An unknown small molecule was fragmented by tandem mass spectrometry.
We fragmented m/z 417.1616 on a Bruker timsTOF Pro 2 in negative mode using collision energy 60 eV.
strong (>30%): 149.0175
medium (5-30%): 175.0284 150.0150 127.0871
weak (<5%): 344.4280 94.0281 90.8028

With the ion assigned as [M+HCOO]-, the free molecule has mass 417.1616 - 44.9982 = 372.1634.
80 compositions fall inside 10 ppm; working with C19H24N4O2S (+3.8 ppm; RDBE 10).
The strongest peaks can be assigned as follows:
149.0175 C7H5N2S-, loss of C13H20N2O4
127.0871 C6H11N2O-, loss of C14H14N2O3S
Record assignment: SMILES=NC(=O)C1CCCN(C(=O)C2CCN(c3nc4ccccc4s3)CC2)C1; formula=C19H24N4O2S
